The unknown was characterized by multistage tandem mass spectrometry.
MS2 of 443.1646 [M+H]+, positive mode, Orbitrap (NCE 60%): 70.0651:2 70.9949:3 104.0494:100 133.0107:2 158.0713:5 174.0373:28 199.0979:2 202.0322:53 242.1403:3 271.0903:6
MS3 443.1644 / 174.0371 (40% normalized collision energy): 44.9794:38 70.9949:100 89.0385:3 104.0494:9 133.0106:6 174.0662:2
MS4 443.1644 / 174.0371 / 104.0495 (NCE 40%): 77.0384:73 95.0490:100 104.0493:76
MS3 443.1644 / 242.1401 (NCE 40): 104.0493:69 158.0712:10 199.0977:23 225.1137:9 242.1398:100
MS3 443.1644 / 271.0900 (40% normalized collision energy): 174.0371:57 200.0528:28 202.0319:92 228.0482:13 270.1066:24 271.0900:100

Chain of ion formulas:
C24H23N6OS+, minus C14H15N5O gives C10H8NS+
C24H23N6OS+, minus C11H7NOS gives C13H16N5+
C24H23N6OS+, minus C9H8N4 gives C15H15N2OS+
Q: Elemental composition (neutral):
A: C24H22N6OS
Q: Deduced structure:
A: Cc1nc(-c2ccccc2)sc1C(=O)N1CCN(c2ccc(-c3ccncc3)nn2)CC1
